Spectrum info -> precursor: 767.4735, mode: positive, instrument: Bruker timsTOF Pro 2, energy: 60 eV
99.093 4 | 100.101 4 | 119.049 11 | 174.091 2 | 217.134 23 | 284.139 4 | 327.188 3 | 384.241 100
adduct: [2M+H]+
formula: C21H29N5O2
fragments: 384.241 C21H30N5O2+, 217.134 C13H17N2O+, 119.049 C8H7O+
groups: amide; tertiary amine; benzene ring; piperidine; piperazine
smiles: Cc1noc(C2CCN(C(=O)c3cccc(CN4CCN(C)CC4)c3)CC2)n1
